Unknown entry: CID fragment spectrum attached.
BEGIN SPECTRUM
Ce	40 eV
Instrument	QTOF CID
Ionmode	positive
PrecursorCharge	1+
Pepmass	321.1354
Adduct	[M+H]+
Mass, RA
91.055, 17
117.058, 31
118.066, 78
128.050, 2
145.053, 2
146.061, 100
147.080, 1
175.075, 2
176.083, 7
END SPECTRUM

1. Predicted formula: C18H16N4O2
2. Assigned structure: c1cc(OC(=O)c2cccnc2C2CC2)ccc1-c1ncn(C)n1
